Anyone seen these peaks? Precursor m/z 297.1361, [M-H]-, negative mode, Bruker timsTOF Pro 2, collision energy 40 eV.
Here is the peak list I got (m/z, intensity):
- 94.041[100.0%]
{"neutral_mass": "298.1430", "formula": "C16H18N4O2", "fragments": "94.041 C4H4N3-", "name": "3-[1-(3-methoxyphenyl)cyclobutyl]-1-(pyridazin-4-yl)urea", "smiles": "COc1cccc(C2(NC(=O)Nc3ccnnc3)CCC2)c1"}
